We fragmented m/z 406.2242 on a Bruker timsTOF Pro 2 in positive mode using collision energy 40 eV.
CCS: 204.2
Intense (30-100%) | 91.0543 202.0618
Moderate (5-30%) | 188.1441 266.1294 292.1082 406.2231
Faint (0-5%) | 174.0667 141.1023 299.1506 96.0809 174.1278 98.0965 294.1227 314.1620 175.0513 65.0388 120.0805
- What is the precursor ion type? [M+H]+
- Neutral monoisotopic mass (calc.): 405.2165
- what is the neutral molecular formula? C23H27N5O2
- Major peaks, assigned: 202.0618 C10H8N3O2+, 188.1441 C13H18N+, 91.0543 C7H7+
- Key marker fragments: 91.0543 = benzyl/tropylium
- Functional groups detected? amide; tertiary amine; benzene ring; pyridine; piperidine; pyrazole
- Translate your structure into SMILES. C1CCN(Cc2ccccc2)C(CNC(=O)c2ccc(=O)n(-c3cnn(C)c3)c2)C1
